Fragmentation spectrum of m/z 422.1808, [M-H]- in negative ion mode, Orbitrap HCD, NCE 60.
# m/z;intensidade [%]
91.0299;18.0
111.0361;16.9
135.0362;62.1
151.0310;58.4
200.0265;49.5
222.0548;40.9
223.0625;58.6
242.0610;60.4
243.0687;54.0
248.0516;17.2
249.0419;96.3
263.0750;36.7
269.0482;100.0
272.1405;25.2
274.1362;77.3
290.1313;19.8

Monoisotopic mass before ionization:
423.1882
Looking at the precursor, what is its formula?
C20H23F3N5O2-
Exercise: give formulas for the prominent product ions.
290.1313 C15H17FN3O2-, 274.1362 C15H17FN3O-, 272.1405 C15H18N3O2-, 269.0482 C13H6FN4O2-, 263.0750 C12H9F2N4O-, 243.0687 C12H8FN4O-, 151.0310 C7H4FN2O-, 135.0362 C7H4FN2-
Calculated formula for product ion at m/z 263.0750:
C12H9F2N4O-
Which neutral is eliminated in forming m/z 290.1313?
C5H6F2N2
Molecular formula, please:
C20H24F3N5O2
How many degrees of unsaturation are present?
10
Which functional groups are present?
amide; tertiary amine; benzene ring; piperidine; pyrazole; aryl fluoride
What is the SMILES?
CC1CCCCN1CC(=O)Nc1ccc(F)c(NC(=O)c2cnn(C)c2C(F)F)c1
